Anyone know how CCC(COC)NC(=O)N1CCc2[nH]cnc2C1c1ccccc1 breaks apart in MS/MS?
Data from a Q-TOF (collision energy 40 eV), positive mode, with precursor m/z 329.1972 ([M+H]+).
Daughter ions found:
>30%	105.034 129.070 144.081 156.081 169.076 170.084 171.092 183.092 226.098
5-30%	91.054 95.061 115.055 120.056 127.054 132.044 148.051 154.065 168.069 197.071
Ion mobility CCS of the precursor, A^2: 177.2
